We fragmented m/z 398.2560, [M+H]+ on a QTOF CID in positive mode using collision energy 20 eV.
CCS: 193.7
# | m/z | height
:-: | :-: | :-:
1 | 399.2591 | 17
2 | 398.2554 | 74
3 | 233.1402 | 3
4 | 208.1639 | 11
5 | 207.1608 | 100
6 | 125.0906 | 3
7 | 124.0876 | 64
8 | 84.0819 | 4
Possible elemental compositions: C22H31N5O2 (+2.4 ppm), C16H36ClN5O4 (+7.9 ppm), C16H36FN5O3S (-9.0 ppm); 36 CHNOPSFCl formulas within 10 ppm. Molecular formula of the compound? C22H31N5O2. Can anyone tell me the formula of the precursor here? C22H32N5O2+. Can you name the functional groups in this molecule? urea; benzene ring; piperidine. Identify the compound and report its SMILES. CC(C)Oc1ccccc1CNC(=O)N1CCCCC1c1nnc2n1CCCC2.
